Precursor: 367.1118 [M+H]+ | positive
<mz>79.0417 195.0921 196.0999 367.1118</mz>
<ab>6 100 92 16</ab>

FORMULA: C20H18N2O3S
FRAGMENTS: 195.0921 C13H11N2+; 79.0417 C5H5N+
SMILES: COc1ccc(S(=O)(=O)Nc2ccccc2C=Cc2ccncc2)cc1
INSTRUMENT: Orbitrap ID-X
COLLISION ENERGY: NCE 30%
